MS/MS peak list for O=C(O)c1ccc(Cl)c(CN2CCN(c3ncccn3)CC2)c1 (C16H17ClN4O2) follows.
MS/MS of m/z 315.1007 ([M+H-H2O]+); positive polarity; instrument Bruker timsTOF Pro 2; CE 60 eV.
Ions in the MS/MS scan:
111.0001 100 C6H4Cl+
138.0108 56 C7H5ClN+
180.0577 28 C10H11ClN+
119.0243 26
117.0578 23 C8H7N+
140.0263 20 C7H7ClN+
91.0297 17 C5H3N2+
130.0656 15 C9H8N+
144.0806 14 C10H10N+
143.0734 13 C10H9N+
178.0421 11 C10H9ClN+
164.0269 8 C9H7ClN+
75.0236 7 C6H3+
145.0882 6 C10H11N+
105.0575 5 C7H7N+
105.0454 4 C6H5N2+
Collision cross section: 181.8
